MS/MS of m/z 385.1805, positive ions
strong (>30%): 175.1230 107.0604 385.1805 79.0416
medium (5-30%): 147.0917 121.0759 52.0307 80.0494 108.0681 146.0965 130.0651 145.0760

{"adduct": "[M+H]+", "candidate_formulas": "C19H24N6OS (0.0 ppm), C14H28N2O10 (-3.0 ppm), C14H19F3N10 (-3.6 ppm); 46 CHNOPSFCl formulas within 5 ppm", "formula": "C19H24N6OS", "groups": "pyridine; piperidine; pyrimidine", "smiles": "CCc1cc(=O)n2nc(N(C)CC3CCN(c4ccncc4)CC3)sc2n1", "instrument": "Orbitrap ID-X, MSn scans merged into one pseudo-MS2", "collision_energy": "stepped or merged NCE 20/40/60"}
